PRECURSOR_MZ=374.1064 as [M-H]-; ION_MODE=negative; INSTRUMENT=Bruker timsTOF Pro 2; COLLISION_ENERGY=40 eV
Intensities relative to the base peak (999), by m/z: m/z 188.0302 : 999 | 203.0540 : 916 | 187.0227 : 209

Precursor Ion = C19H20NO5S-
Formula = C19H21NO5S
Smiles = COc1ccc(-c2cc(C(=O)N3CC(C)OC(C(=O)O)C3)sc2C)cc1
